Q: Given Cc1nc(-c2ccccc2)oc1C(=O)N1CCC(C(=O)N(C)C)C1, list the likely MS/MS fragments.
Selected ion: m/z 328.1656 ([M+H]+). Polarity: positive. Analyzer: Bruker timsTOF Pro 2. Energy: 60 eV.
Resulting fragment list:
130.066: 999 [C9H8N+], 104.050: 552, 105.034: 123, 77.039: 93 [C6H5+], 72.045: 51 [C3H6NO+],
103.055: 40, 89.039: 37, 158.061: 33 [C10H8NO+]
CCS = 180.1
